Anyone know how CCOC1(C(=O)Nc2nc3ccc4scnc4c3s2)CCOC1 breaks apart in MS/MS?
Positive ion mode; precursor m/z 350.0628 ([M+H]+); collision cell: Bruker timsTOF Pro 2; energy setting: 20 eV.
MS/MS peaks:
                  m/z    Relative intensity            annotation
              115.076                  0.02              C6H11O2+
              208.001                  0.06             C8H6N3S2+
              233.979                  1.00            C9H4N3OS2+
              235.977                  0.03
              276.027                  0.06          C12H10N3OS2+
              304.021                  0.11         C13H10N3O2S2+
              350.064                  0.37         C15H16N3O3S2+
CCS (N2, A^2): 181.7
